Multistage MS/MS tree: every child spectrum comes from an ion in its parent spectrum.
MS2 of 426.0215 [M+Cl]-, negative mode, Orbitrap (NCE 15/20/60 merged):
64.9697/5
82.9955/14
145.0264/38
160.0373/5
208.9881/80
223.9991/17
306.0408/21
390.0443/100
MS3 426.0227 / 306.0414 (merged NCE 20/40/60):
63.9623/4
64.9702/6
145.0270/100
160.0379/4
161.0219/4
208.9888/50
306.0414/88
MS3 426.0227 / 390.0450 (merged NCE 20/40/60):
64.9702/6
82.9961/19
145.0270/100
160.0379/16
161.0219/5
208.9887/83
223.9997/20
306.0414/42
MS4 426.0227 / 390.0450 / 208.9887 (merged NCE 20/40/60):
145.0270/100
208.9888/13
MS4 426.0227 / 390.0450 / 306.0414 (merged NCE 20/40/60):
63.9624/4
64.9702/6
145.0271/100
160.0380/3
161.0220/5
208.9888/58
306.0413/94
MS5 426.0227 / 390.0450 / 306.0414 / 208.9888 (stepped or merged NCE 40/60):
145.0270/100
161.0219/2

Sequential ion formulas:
C16H16ClF3NO3S2-, minus C4H5ClS gives C12H11F3NO3S-
C16H16ClF3NO3S2-, minus ClH gives C16H15F3NO3S2-, minus C9H11NOS gives C7H4F3O2S-
C16H16ClF3NO3S2-, minus ClH gives C16H15F3NO3S2-, minus C4H4S gives C12H11F3NO3S-, minus C5H7NO gives C7H4F3O2S-
Which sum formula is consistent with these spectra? C16H16F3NO3S2. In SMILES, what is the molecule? N(CC(O)(c1cccs1)C1CC1)S(=O)(=O)c1cccc(C(F)(F)F)c1.
